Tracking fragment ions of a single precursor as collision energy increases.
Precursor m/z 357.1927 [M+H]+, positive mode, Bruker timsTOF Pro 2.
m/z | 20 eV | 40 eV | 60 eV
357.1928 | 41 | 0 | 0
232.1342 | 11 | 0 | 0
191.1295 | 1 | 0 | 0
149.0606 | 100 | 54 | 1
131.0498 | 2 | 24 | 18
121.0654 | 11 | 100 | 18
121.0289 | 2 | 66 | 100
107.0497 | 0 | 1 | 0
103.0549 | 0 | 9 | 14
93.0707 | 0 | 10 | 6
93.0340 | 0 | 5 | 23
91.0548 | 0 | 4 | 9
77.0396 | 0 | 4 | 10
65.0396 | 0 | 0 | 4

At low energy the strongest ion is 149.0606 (C9H9O2+), but at high energy 121.0289 (C7H5O2+) outgrows it.
formula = C19H24N4O3
smiles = c1ccc(C(=O)N2CCCC(n3ccc(C(=O)NC)n3)C2)c(OCC)c1
